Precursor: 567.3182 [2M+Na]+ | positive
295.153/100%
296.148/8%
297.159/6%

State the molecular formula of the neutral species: C15H20N4O
Q: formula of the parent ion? C30H40N8NaO2+
Major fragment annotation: 295.153 C15H20N4NaO+
Instrument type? Bruker timsTOF Pro 2
Which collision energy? 20 eV
CCS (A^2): 231.6
